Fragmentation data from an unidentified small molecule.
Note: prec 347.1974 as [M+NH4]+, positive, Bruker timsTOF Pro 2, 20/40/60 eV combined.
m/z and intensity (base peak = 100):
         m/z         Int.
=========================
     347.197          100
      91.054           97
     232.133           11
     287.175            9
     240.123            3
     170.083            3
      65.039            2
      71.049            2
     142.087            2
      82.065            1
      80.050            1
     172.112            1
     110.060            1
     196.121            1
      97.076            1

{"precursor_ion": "C17H24FN6O+", "formula": "C17H20FN5O", "smiles": "O=C1NCCCC1N1CCn2c(Cc3ccccc3F)nnc2C1", "name": "3-{3-[(2-fluorophenyl)methyl]-5H,6H,7H,8H-[1,2,4]triazolo[4,3-a]pyrazin-7-yl}piperidin-2-one"}
